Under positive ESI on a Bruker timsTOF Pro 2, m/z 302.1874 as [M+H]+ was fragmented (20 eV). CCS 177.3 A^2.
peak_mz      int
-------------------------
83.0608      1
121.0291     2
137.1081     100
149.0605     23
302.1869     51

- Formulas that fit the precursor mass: C8H25FN7O2P (+3.3 ppm), C17H23N3O2 (+3.6 ppm), C12H21F2N7 (-8.4 ppm), C14H24F5N (-9.2 ppm); 17 CHNOPSFCl formulas within 10 ppm
- Elemental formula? C17H23N3O2
- Annotate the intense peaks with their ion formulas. 149.0605 C9H9O2+, 137.1081 C8H13N2+
- Structure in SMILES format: CCOc1ccc(C(=O)NC(c2nccn2C)C(C)C)cc1
